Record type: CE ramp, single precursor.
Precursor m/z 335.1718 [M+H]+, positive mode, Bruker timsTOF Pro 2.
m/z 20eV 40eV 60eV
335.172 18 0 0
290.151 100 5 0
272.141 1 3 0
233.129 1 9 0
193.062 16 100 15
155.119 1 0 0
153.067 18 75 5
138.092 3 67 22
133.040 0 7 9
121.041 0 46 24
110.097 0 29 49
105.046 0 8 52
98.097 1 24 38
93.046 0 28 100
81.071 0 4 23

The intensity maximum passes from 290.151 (C15H20N3O3+) at low energy to 93.046 (C5H5N2+) at high energy.
Which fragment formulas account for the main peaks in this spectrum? 290.151 C15H20N3O3+, 193.062 C9H9N2O3+, 153.067 C7H9N2O2+, 138.092 C8H12NO+, 121.041 C6H5N2O+, 110.097 C7H12N+, 105.046 C6H5N2+, 98.097 C6H12N+. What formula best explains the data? C16H22N4O4. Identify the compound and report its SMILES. COC(=O)c1cccc(NC(=O)CNC2(C(N)=O)CCCCC2)n1.
